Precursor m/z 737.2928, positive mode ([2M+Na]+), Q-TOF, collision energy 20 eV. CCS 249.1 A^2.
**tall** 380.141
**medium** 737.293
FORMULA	C19H23N3O2S
